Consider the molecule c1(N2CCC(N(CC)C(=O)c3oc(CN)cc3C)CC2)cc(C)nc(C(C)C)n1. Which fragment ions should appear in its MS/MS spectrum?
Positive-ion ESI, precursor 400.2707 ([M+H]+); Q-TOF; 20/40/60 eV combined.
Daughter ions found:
'93.0447': 70
'135.0921': 88
'138.0550': 80
'164.1187': 576
'190.1345': 67
'216.1503': 993
'218.1657': 345
'400.2710': 999
Collision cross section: 207.0
